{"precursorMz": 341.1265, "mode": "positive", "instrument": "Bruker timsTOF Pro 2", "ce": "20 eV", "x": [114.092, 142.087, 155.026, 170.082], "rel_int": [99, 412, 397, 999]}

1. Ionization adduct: [M+H]+
2. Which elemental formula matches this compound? C16H21ClN2O4
3. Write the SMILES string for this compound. COc1ccc(CNC(=O)CN2CCCCC(O)C2=O)cc1Cl
